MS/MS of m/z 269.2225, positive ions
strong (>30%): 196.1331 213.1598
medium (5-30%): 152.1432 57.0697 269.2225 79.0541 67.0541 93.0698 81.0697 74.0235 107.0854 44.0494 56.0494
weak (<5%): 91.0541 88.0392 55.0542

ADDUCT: [M+H]+
FORMULA: C15H28N2O2
PRECURSOR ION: C15H29N2O2+
FRAGMENTS: 213.1598 C11H21N2O2+, 196.1331 C11H18NO2+, 152.1432 C10H18N+, 79.0541 C6H7+, 57.0697 C4H9+
SMILES: CC(C)(C)OC(=O)N1CCC2(CCC(N)CC2)CC1
INSTRUMENT: Orbitrap ID-X, MSn scans merged into one pseudo-MS2
COLLISION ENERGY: stepped or merged NCE 20/30/40/60
